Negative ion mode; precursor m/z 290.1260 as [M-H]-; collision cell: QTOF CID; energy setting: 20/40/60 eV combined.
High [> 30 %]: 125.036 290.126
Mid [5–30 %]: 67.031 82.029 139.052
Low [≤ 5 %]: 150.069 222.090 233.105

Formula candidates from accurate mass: C13H17N5O3 (+0.5 ppm), C11H22N3O4P (-5.2 ppm), C13H22FNO3S (+9.7 ppm); 18 CHNOPSFCl formulas within 10 ppm
Which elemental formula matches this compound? C13H17N5O3
Major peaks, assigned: 139.052 C6H7N2O2-, 125.036 C5H5N2O2-, 67.031 C3H3N2-
Ring/double-bond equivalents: 8
Connectivity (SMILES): CC(Cn1cccn1)NC(=O)Cn1ccc(=O)n(C)c1=O
What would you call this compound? 2-(3-methyl-2,4-dioxo-1,2,3,4-tetrahydropyrimidin-1-yl)-N-[1-(1H-pyrazol-1-yl)propan-2-yl]acetamide
